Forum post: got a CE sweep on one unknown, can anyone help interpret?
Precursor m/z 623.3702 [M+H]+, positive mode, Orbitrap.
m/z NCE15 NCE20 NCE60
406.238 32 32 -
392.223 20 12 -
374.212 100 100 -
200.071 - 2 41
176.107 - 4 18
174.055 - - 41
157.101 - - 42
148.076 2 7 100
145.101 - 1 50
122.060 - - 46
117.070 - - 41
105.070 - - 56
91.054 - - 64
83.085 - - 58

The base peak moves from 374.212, C25H28NO2+, at the lowest energy to 148.076, C9H10NO+, at the highest.
1. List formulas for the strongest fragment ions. 406.238 C26H32NO3+; 392.223 C25H30NO3+; 374.212 C25H28NO2+; 148.076 C9H10NO+; 122.060 C7H8NO+; 91.054 C7H7+; 83.085 C6H11+
2. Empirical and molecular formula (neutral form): C36H50N2O7
3. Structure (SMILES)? COC1C=CC=CC=CCC(OC(=O)C(C)NC(=O)C2CCCCC2)C(C)C(O)C(C)=CCCc2cc(O)cc(c2)NC(=O)C1
4. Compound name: Trienomycin A
5. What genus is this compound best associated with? Streptomyces
